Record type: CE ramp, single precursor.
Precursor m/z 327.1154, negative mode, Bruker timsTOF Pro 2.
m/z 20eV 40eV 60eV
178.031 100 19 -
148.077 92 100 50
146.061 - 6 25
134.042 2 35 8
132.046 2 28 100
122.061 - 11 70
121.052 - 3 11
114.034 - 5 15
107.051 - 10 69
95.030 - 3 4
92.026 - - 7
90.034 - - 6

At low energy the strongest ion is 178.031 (C9H5FNO2-), but at high energy 132.046 (C8H6NO-) outgrows it.
- Give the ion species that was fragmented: [M-H]-
- Assign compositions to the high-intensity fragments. 178.031 C9H5FNO2-, 148.077 C9H10NO-, 146.061 C9H8NO-, 134.042 C8H5FN-, 132.046 C8H6NO-, 122.061 C7H8NO-, 121.052 C7H7NO-, 114.034 C8H4N-
- Predicted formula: C18H17FN2O3
- Putative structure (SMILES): Cc1ccc2c(c1)OCCN2C(=O)CNC(=O)c1cccc(F)c1
- What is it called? 3-fluoro-N-[2-(7-methyl-3,4-dihydro-2H-1,4-benzoxazin-4-yl)-2-oxoethyl]benzamide
